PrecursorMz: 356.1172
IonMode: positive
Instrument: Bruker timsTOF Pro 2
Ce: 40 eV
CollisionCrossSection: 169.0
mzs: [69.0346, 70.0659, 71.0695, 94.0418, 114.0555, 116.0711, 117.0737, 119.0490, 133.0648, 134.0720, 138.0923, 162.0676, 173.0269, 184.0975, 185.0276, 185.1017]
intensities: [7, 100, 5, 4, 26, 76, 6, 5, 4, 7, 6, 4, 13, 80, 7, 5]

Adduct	[M+H]+
Formula	C16H21NO6S
Precursor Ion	C16H22NO6S+
Fragments	184.0975 C9H14NO3+; 173.0269 C7H9O3S+; 116.0711 C5H10NO2+; 114.0555 C5H8NO2+; 70.0659 C4H8N+
Groups	carboxylic acid; amide; sulfone; benzene ring; pyrrolidine
Smiles	OC(=O)C1CCCN1C(=O)CCCOc1ccc(S(C)(=O)=O)cc1
Name	1-[4-(4-methanesulfonylphenoxy)butanoyl]pyrrolidine-2-carboxylic acid
